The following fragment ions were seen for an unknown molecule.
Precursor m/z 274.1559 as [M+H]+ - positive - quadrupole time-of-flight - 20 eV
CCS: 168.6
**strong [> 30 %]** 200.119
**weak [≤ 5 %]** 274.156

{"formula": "C15H19N3O2", "smiles": "C(OCC)(C(=O)Nc1cc(C)nn1C)c1ccccc1"}
